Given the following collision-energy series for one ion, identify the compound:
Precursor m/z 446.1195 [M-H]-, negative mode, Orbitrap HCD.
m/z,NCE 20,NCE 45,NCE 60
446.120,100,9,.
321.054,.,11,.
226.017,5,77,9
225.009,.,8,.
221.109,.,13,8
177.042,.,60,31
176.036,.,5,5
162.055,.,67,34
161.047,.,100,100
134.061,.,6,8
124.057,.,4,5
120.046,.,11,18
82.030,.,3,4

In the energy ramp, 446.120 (C21H21FN3O5S-) starts as the base peak and 161.047 (C9H7NO2-) ends as it.
fragments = 321.054 C14H13N2O5S-, 226.017 C9H8NO4S-, 162.055 C9H8NO2-, 161.047 C9H7NO2-, 120.046 C7H6NO-
formula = C21H22FN3O5S
smiles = Cc1ccc(NC(=O)C2CCCN2S(=O)(=O)c2cc3c(cc2C)NC(=O)CO3)cc1F
